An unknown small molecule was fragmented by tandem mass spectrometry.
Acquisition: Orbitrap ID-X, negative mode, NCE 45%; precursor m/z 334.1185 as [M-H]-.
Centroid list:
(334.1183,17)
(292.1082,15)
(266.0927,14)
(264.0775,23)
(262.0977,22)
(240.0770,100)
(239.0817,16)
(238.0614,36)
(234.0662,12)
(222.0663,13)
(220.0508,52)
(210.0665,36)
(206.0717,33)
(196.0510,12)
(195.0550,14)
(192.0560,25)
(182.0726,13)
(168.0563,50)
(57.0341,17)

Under [M-H]-, neutral M equals 334.1185 + 1.0073 = 335.1258 Da.
How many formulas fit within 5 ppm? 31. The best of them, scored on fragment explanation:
C19H17N3O3 -3.6 ppm, 97%
C10H19FN7O3P -4.0 ppm, 100%
C12H22F4NO3P -4.7 ppm, 97%
Tie-break: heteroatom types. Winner C19H17N3O3 (-3.6 ppm, RDBE 13); runner-up C10H19FN7O3P needs more element kinds.
Explaining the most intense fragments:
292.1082 C17H14N3O2-, loss of C2H2O
262.0977 C16H12N3O-, loss of C3H4O2
240.0770 C13H10N3O2-, loss of C6H6O
239.0817 C14H11N2O2-, loss of C5H5NO
238.0614 C13H8N3O2-, loss of C6H8O
220.0508 C13H6N3O-, loss of C6H10O2
210.0665 C12H8N3O-, loss of C7H8O2
206.0717 C13H8N3-, loss of C6H8O3
192.0560 C12H6N3-, loss of C7H10O3
Fragment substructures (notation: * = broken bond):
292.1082 *c1ccc(CNc2ncnc3ccc(-c4ccc(*)o4)cc23)o1
240.0770 *Nc1ncnc2ccc(-c3ccc(CO)o3)cc12
238.0614 *Nc1ncnc2ccc(-c3ccc(CO)o3)cc12
210.0665 *Nc1ncnc2ccc(-c3ccc(*)o3)cc12
Correct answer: c1cc(CNc2ncnc3ccc(-c4ccc(CO)o4)cc23)oc1C with formula C19H17N3O3
Into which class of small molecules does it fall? Benzodiazines
